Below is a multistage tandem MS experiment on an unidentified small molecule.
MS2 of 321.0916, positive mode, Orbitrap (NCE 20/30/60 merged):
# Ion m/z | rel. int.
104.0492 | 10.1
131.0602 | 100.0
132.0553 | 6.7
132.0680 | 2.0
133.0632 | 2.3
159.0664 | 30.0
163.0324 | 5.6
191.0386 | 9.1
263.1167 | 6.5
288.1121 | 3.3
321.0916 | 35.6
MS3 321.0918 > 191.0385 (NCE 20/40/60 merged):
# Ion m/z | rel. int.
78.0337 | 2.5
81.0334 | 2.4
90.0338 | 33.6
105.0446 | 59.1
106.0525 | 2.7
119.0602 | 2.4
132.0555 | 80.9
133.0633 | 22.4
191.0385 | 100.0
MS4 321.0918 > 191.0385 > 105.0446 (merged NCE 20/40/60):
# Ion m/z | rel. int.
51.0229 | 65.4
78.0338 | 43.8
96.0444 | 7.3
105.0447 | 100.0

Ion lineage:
C16H13N6S+ -(C8H6N2)-> C8H7N4S+
adduct: [M+H]+
formula: C16H12N6S
smiles: c1ccc2[nH]c(CSc3n[nH]c4nc5ccccc5n34)nc2c1
name: 3-[(1H-benzimidazol-2-ylmethyl)sulfanyl]-9H-[1,2,4]triazolo[4,3-a]benzimidazole
